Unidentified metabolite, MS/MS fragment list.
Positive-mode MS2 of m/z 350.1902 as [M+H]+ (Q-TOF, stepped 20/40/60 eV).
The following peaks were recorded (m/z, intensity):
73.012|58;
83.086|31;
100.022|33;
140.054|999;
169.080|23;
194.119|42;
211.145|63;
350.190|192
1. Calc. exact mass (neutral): 349.1824
2. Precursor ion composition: C18H28N3O2S+
3. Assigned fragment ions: 211.145 C11H19N2O2+, 194.119 C11H16NO2+, 140.054 C7H10NS+, 100.022 C4H6NS+, 83.086 C6H11+
4. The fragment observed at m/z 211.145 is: C11H19N2O2+
5. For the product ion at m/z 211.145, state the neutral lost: C7H9NS
6. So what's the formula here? C18H27N3O2S
7. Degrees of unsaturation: 7
8. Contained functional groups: amide; thiazole
9. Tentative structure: Cc1cnc(C(C)(C)NC(=O)C2CN(C(=O)C3CCCCC3)C2)s1
10. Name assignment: 1-cyclohexanecarbonyl-N-[2-(5-methyl-1,3-thiazol-2-yl)propan-2-yl]azetidine-3-carboxamide
